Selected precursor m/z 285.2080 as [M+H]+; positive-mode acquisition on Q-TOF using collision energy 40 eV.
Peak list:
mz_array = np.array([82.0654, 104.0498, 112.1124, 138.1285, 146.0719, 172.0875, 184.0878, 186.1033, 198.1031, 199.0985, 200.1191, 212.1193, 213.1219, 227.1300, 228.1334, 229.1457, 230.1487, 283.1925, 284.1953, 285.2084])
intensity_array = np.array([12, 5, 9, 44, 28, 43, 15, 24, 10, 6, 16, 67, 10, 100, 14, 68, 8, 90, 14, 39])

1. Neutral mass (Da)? 284.2001
2. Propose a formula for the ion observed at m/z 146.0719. C8H8N3+
3. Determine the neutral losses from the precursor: C4H8 (butene) to 229.1457
4. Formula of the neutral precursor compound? C17H24N4
5. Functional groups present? tertiary amine, benzene ring, piperidine
6. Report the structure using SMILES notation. c1ccccc1-c1n[nH]c(C2CCN(CC(C)C)CC2)n1
7. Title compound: 1-(2-methylpropyl)-4-(3-phenyl-1H-1,2,4-triazol-5-yl)piperidine
